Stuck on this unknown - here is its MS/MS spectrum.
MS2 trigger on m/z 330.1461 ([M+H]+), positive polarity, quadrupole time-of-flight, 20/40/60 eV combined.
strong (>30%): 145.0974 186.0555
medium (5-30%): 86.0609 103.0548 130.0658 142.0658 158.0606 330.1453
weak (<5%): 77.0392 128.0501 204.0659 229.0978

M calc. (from [M+H]+): 330.1461 - 1.0073 = 329.1388 Da
Mass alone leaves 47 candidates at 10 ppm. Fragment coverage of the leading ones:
C10H19N9O2S +1.8 ppm, 100%
C17H19N3O4 +3.9 ppm, 100%
C10H16FN9O3 +8.5 ppm, 100%
Equal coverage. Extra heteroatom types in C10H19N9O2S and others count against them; C17H19N3O4 stands (+3.9 ppm, RDBE 10).
Interpretation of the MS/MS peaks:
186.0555 C11H8NO2+, loss of C6H12N2O2
158.0606 C10H8NO+, loss of C7H12N2O3
145.0974 C6H13N2O2+, loss of C11H7NO2
142.0658 C10H8N+, loss of C7H12N2O4
130.0658 C9H8N+, loss of C8H12N2O4
86.0609 C4H8NO+, loss of C13H12N2O3
Fragment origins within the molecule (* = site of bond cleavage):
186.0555 *C(=O)c1cnc2c(C)cccc2c1O
158.0606 *c1cnc2c(C)cccc2c1O
145.0974 *N1CCOC(C(=O)NC)C1
142.0658 *c1cnc2c(C)cccc2c1*
Correct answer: c12cccc(C)c1ncc(C(=O)N1CCOC(C(=O)NC)C1)c2O with formula C17H19N3O4
